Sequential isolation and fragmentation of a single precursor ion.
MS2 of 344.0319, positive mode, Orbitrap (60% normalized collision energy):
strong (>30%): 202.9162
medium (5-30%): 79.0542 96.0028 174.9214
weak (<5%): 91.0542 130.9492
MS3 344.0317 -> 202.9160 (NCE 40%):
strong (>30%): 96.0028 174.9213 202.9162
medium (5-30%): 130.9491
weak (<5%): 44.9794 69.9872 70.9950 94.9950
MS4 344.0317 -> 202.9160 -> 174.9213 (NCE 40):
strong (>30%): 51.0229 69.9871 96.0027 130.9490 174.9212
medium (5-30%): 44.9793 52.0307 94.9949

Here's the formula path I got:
C14H19BrNO2S+ -(C8H15NO)-> C6H4BrOS+ -(CO)-> C5H4BrS+
{"adduct": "[M+H]+", "formula": "C14H18BrNO2S", "smiles": "Cc1cc(C(=O)N2CCC3(CO)CCCC23)c(Br)s1"}
